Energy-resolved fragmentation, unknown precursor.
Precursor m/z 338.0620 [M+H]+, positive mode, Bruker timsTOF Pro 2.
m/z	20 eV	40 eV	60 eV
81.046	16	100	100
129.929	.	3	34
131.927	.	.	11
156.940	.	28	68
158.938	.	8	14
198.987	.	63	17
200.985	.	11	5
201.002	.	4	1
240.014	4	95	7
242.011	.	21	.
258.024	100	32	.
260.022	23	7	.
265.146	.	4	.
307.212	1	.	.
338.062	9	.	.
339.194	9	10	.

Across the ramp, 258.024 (C9H13BrN3O+) is the base peak at the low end and 81.046 (C4H5N2+) at the high end.
- Assigned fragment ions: 258.024 C9H13BrN3O+, 240.014 C9H11BrN3+, 198.987 C7H8BrN2+, 156.940 C4H2BrN2+, 81.046 C4H5N2+
- Give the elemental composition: C13H16BrN5O
- In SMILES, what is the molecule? CC(C)c1ncc(Br)c(C(=O)N(C)Cc2c[nH]cn2)n1
- Molecule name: 5-bromo-N-[(1H-imidazol-4-yl)methyl]-N-methyl-2-(propan-2-yl)pyrimidine-4-carboxamide
